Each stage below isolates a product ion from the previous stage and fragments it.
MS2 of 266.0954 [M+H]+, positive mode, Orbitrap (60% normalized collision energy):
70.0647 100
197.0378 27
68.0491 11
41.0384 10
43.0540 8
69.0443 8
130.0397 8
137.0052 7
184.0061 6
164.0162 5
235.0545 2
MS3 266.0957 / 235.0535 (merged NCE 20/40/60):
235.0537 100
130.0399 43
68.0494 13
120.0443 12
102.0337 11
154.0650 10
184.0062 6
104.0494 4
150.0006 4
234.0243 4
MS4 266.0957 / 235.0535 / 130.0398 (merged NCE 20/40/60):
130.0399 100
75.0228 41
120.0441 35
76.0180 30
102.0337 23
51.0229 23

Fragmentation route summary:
C12H16N3O2S+, minus CH5N gives C11H11N2O2S+
1. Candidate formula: C12H15N3O2S
2. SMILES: CN(C1=NS(=O)(=O)c2ccccc21)C1CCNC1
